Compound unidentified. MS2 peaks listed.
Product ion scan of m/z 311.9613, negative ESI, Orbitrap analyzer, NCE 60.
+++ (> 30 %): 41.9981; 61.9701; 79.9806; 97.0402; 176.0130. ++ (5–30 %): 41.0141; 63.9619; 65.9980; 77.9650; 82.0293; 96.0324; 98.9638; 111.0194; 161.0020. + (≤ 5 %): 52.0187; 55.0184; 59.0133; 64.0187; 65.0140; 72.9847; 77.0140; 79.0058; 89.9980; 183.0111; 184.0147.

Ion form [M-H]-; neutral M computed as 311.9613 + 1.0073 = 312.9686.
My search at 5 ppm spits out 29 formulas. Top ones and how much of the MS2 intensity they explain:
C5H11ClF2N3O2PS2 -0.4 ppm, 98%
C7H9ClN3O5PS -1.1 ppm, 99%
C8H9Cl2N3O4S -1.6 ppm, 99%
C8H4F4N3O2PS -3.9 ppm, 84%
C9H4ClN5O4S +4.2 ppm, 76%
Equal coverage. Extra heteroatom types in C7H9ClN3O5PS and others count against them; C8H9Cl2N3O4S stands (-1.6 ppm, RDBE 5).
Subformula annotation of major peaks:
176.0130 C4H6N3O3S-, loss of C4H2Cl2O
97.0402 C4H5N2O-, loss of C4H3Cl2NO3S
79.9806 H2NO2S-, loss of C8H6Cl2N2O2
61.9701 NOS-, loss of C8H8Cl2N2O3
41.9981 CNO-, loss of C7H8Cl2N2O3S; cyanate
Conclusion: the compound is Cc1onc(N)c1S(=O)(=O)NC(=O)C1CC1(Cl)Cl, formula C8H9Cl2N3O4S.
